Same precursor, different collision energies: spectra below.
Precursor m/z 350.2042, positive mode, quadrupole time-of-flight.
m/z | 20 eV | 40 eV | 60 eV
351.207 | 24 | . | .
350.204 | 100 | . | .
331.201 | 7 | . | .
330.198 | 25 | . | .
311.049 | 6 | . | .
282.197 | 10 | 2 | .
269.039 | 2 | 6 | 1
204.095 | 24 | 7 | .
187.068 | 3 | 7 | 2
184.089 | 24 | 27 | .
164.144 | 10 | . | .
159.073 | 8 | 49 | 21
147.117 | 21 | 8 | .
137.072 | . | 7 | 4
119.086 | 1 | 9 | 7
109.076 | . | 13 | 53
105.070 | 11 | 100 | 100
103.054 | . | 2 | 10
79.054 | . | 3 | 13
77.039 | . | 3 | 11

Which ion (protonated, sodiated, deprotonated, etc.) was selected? [M+H]+
Major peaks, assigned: 330.198 C19H25FN3O+; 204.095 C8H12F2N3O+; 184.089 C8H11FN3O+; 159.073 C7H9F2N2+; 147.117 C11H15+; 109.076 C6H9N2+; 79.054 C6H7+; 77.039 C6H5+
Assigned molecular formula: C19H25F2N3O
Top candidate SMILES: Cc1cccc(C(C)(C)CNC(=O)Cc2c(C)nn(C(F)F)c2C)c1
